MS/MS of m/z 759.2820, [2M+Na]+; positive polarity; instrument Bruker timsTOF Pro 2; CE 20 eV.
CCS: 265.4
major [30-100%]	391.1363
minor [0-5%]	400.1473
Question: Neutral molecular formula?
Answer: C17H19F3N4O2
